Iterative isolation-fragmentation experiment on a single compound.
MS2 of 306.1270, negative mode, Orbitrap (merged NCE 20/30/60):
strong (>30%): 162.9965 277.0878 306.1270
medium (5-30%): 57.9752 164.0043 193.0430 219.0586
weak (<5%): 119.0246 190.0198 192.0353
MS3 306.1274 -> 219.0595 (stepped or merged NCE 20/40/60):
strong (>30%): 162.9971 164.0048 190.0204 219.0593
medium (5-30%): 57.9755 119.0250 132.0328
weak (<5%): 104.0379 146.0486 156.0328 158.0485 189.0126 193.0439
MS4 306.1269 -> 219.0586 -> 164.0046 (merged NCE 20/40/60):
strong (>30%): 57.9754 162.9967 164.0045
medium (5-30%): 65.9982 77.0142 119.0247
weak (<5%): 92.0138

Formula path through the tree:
C15H20N3O2S- -(C4H9NO)-> C11H11N2OS- -(C4H7)-> C7H4N2OS-
1. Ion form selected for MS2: [M-H]-
2. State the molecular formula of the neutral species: C15H21N3O2S
3. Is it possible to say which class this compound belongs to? Organoheterocyclic compounds / Benzimidazoles
4. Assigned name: Fabomotizole
5. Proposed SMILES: N1(CCSc2nc3ccc(OCC)cc3[nH]2)CCOCC1
